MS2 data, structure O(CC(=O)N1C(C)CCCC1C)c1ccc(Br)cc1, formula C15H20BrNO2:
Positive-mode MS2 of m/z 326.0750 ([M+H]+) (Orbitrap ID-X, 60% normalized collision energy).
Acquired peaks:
over 30% | 70.0647 [C4H8N+] 84.0804 [C5H10N+] 98.0960 [C6H12N+]
5 to 30% | 55.0539 [C4H7+] 56.0492 [C3H6N+] 57.0570 [C3H7N+] 71.0725 [C4H9N+] 99.0675 [C5H9NO+] 112.0754 [C6H10NO+] 112.1117 [C7H14N+] 140.1066 [C8H14NO+] 184.9595 [C7H6BrO+]
